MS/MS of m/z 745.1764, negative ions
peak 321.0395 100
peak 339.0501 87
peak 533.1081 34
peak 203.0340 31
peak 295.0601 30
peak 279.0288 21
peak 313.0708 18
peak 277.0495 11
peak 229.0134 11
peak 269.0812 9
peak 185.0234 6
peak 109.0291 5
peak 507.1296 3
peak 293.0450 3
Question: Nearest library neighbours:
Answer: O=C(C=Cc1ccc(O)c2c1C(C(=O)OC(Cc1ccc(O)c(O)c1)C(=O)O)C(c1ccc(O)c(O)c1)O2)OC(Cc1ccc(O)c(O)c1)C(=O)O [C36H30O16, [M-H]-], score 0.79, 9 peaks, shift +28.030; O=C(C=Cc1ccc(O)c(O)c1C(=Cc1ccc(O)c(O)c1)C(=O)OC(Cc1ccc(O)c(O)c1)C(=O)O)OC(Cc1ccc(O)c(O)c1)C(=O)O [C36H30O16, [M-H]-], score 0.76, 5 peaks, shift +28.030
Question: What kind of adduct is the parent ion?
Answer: [M-H]-
Question: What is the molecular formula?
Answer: C38H34O16
Question: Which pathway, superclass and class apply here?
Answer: Shikimates and Phenylpropanoids > Lignans
Question: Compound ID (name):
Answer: Dimethyl lithospermate B
Question: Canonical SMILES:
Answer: COC(=O)C(Cc1ccc(O)c(O)c1)OC(=O)C=Cc1ccc(O)c2c1C(C(=O)OC(Cc1ccc(O)c(O)c1)C(=O)OC)C(c1ccc(O)c(O)c1)O2
Question: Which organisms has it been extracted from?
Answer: Salvia przewalskii, Cynoglossum stylosum
Question: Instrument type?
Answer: Orbitrap ID-X
Question: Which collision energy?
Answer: NCE 30%
